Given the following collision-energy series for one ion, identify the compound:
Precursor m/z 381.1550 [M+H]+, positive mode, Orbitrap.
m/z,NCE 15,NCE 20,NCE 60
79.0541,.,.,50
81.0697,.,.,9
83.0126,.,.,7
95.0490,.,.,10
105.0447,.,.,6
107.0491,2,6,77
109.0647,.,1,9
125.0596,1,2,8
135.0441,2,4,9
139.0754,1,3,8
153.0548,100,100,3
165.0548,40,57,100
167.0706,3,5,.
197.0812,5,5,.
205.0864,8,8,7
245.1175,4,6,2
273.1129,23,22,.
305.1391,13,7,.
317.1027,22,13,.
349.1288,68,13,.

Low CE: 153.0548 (C8H9O3+) most intense. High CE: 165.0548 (C9H9O3+) most intense.
FRAGMENTS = 349.1288 C18H21O7+; 317.1027 C17H17O6+; 305.1391 C17H21O5+; 273.1129 C16H17O4+; 165.0548 C9H9O3+; 153.0548 C8H9O3+; 107.0491 C7H7O+; 95.0490 C6H7O+
FORMULA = C19H24O8
CLASS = Benzene and substituted derivatives / Benzoic acids and derivatives
SMILES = COC(=O)c1c(C)cc(OC2=C(C)C(=O)C(O)C(C)(OC)C2O)c(C)c1O
